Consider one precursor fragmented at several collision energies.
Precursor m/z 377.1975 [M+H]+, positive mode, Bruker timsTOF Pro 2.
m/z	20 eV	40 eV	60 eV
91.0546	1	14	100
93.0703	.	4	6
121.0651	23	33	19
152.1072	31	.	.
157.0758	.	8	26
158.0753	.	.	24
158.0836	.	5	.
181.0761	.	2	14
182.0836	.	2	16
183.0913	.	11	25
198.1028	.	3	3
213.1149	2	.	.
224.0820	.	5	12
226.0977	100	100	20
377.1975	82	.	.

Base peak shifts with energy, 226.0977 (C13H12N3O+) first, then 91.0546 (C7H7+) at the top of the ramp.
FRAGMENTS: 226.0977 C13H12N3O+, 224.0820 C13H10N3O+, 183.0913 C12H11N2+, 182.0836 C12H10N2+, 181.0761 C12H9N2+, 157.0758 C10H9N2+, 152.1072 C9H14NO+, 121.0651 C8H9O+
FORMULA: C22H24N4O2
SMILES: COc1ccccc1CN(C)C(=O)Nc1c2c(nn1-c1ccccc1)CCC2
